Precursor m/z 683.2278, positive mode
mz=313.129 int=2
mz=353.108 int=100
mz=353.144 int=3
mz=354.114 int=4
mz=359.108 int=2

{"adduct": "[2M+Na]+", "formula": "C15H17F3N2O3", "groups": "amide; tertiary amine; benzene ring; morpholine; pyrrolidine; aryl fluoride", "smiles": "CN1CCOC2CN(C(=O)c3ccc(F)cc3OC(F)F)CC21", "instrument": "Bruker timsTOF Pro 2", "collision_energy": "20/40/60 eV combined", "ccs": "250.5"}
